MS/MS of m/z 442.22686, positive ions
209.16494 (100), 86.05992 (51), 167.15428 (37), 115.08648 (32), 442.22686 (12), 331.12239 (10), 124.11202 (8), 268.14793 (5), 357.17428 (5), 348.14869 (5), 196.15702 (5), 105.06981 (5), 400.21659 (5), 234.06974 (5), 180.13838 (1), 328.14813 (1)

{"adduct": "[M+H]+", "candidate_formulas": "C23H31N5O2S (-0.6 ppm), C15H35N7O4S2 (+0.9 ppm), C17H37Cl2N7S (-2.8 ppm), C20H38ClFNO4P (-3.4 ppm), C21H38Cl2FNO3 (-3.8 ppm); 55 CHNOPSFCl formulas within 5 ppm", "formula": "C23H31N5O2S", "fragments": "331.12239 C16H19N4O2S+, 209.16494 C12H21N2O+, 167.15428 C10H19N2+, 115.08648 C5H11N2O+, 86.05992 C4H8NO+", "smiles": "CC(=O)N1CCN(Cc2nnc(C(=O)NCc3ccc(C)cc3)s2)CC12CCCCC2", "instrument": "Orbitrap ID-X", "collision_energy": "NCE 20%"}
